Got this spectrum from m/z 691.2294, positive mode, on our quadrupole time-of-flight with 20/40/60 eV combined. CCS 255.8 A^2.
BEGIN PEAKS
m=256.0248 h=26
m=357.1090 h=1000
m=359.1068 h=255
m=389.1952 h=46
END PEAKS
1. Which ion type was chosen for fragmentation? [2M+Na]+
2. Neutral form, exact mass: 334.1197
3. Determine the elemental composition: C16H19ClN4O2
4. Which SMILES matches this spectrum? Cc1cn(-c2ccccc2Cl)nc1NC(=O)NC1CCCOC1
